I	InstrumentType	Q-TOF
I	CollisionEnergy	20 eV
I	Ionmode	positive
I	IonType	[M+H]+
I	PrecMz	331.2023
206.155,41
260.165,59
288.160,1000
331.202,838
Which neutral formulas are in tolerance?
C11H28ClFN6O2 (+1.2 ppm), C19H26N2O3 (+2.1 ppm), C14H26F4N2O2 (+6.0 ppm), C12H23FN8O2 (+6.7 ppm), C16H27F5O (-9.6 ppm); 25 CHNOPSFCl formulas within 10 ppm
Which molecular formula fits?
C19H26N2O3
Assign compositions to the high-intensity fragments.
288.160 C17H22NO3+, 260.165 C16H22NO2+, 206.155 C13H20NO+
Give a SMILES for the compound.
C(CCOC1CCN(C(=O)C2CC(=O)N(C)C2)C1)c1ccccc1
